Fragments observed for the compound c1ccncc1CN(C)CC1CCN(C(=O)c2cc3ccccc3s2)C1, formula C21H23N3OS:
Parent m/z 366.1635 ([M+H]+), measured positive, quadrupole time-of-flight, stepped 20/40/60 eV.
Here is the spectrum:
m/z:89.0387; h:10
m/z:92.0495; h:24
m/z:94.0652; h:38
m/z:133.0110; h:22
m/z:135.0920; h:8
m/z:141.1026; h:3
m/z:161.0062; h:100
m/z:230.0633; h:4
m/z:232.1450; h:2
m/z:242.0634; h:4
m/z:252.0467; h:2
m/z:273.1059; h:9
m/z:366.1636; h:81
CCS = 183.9
